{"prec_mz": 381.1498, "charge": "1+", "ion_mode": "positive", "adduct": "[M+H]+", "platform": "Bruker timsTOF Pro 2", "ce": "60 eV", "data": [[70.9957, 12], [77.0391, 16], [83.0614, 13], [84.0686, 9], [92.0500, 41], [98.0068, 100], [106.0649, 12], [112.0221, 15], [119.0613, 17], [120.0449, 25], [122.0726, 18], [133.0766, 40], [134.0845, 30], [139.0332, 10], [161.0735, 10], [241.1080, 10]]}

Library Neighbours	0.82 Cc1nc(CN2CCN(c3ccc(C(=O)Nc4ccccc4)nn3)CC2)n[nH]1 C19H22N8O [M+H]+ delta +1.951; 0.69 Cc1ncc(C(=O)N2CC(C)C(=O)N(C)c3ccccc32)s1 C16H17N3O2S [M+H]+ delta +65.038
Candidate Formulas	C19H20N6OS (+1.6 ppm), C11H25FN2O11 (-4.5 ppm), C18H24N2O5S (+5.1 ppm), C13H25N4O7P (-9.4 ppm), C18H27ClF2O2S (+9.7 ppm); 119 CHNOPSFCl formulas within 10 ppm
Formula	C19H20N6OS
Fragments	133.0766 C8H9N2+, 98.0068 C4H4NS+, 92.0500 C6H6N+
Diagnostic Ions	77.0391 = phenyl
Rdbe	13
Smiles	O=C(Nc1ccccc1)c1ccc(N2CCN(Cc3cscn3)CC2)nn1
